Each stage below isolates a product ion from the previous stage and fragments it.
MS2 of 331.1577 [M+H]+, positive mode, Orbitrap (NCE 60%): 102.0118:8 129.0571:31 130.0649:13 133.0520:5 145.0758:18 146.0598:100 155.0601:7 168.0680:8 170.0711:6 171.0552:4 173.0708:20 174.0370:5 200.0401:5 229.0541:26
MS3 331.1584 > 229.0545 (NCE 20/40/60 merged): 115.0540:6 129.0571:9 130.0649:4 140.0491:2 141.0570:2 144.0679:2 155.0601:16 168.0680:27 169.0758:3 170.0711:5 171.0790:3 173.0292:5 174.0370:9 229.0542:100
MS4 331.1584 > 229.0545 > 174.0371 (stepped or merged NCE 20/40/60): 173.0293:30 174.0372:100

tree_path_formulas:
C17H23N4OS+ -(C6H14O)-> C11H9N4S+ -(CHN3)-> C10H8NS+
Suggest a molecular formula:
C17H22N4OS
Proposed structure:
CCCCCCSc1nnc2c(n1)OC(C)Nc1ccccc1-2
